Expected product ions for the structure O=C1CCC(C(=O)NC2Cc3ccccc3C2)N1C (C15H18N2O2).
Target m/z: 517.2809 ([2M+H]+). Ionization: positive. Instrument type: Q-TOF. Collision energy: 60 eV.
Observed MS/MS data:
"m/z","Intensity","assignment"
"98.0609","100","C5H8NO+"
"99.0573","7",""
"117.0701","11","C9H9+"
CCS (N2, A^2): 246.8
